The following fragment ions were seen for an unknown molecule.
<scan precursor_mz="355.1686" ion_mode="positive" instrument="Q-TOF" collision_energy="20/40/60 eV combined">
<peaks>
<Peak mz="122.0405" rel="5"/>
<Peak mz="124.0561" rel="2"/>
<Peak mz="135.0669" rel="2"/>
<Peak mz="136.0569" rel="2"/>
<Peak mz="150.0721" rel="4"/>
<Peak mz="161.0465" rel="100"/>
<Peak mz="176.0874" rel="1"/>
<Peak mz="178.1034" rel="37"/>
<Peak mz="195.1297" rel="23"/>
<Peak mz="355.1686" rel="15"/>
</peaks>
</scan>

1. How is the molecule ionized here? [M+H]+
2. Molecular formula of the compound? C18H19FN6O
3. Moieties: aniline nitrogen; urea; benzene ring; pyridine; piperidine; aryl fluoride
4. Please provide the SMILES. O=C(Nc1nc2ccccn2n1)NC1CCCN(c2ccccc2F)C1
5. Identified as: 1-[1-(2-fluorophenyl)piperidin-3-yl]-3-{[1,2,4]triazolo[1,5-a]pyridin-2-yl}urea
